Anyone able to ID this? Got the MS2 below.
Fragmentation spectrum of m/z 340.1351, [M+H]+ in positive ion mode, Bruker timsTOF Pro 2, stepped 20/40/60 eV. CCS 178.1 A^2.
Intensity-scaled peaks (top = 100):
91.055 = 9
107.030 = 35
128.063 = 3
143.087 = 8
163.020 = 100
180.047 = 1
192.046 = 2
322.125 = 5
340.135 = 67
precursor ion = C20H19FNO3+
neutral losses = H2O (water) to 322.125
formula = C20H18FNO3
rdbe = 12
groups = amide; alcohol; benzene ring; pyrrolidine; furan; aryl fluoride
smiles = O=C(c1cc2cc(F)ccc2o1)N1CC(O)C(Cc2ccccc2)C1
